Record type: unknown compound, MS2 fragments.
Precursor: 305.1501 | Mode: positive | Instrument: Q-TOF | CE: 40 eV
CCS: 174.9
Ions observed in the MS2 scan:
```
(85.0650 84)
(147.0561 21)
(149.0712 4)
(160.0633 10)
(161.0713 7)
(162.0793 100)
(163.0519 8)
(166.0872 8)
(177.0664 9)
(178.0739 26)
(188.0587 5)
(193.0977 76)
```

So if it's [M+H]+, the molecule itself is 305.1501 - 1.0073 = 304.1428 Da.
Even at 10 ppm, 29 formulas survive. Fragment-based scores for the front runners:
C16H20N2O4 +1.7 ppm, 100%
C10H21N6O3P +5.1 ppm, 79%
C14H17FN6O -6.5 ppm, 95%
C9H17FN8O3 +6.8 ppm, 90%
C14H19F3N2O2 +9.7 ppm, 83%
Top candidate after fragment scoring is C16H20N2O4 at +1.7 ppm with RDBE 8.
Here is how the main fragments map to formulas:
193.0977 C10H13N2O2+, loss of C6H8O2
178.0739 C9H10N2O2+, loss of C7H11O2
162.0793 C9H10N2O+, loss of C7H11O3
147.0561 C8H7N2O+, loss of C8H14O3
85.0650 C5H9O+, loss of C11H12N2O3
ID: COc1ccc(Cc2noc(C3OCCC3C)n2)cc1OC  FORMULA: C16H20N2O4
